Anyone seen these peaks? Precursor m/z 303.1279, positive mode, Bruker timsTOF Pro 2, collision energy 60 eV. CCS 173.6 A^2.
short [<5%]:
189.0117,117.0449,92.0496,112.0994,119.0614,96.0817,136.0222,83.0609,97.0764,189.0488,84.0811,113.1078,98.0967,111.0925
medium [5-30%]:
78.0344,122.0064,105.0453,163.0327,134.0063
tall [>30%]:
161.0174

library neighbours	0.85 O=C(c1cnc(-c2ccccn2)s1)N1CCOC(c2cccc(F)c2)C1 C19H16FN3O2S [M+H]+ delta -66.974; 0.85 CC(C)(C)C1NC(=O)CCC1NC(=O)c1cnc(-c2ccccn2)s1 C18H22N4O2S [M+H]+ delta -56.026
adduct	[M+H]+
formula	C15H18N4OS
fragments	189.0117 C9H5N2OS+; 163.0327 C8H7N2S+; 161.0174 C8H5N2S+; 105.0453 C6H5N2+; 78.0344 C5H4N+
groups	amide, secondary amine, pyridine, piperazine, thiazole
smiles	c1ccc(-c2ncc(C(=O)N3CC(C)NC(C)C3)s2)nc1
